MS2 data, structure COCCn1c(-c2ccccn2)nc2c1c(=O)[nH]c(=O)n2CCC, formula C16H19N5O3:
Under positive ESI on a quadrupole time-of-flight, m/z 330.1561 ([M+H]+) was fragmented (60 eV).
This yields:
strong (>30%): 105.045 187.062 213.042
medium (5-30%): 78.034 82.029 109.040 143.061 158.072
Ion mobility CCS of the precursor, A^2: 178.1
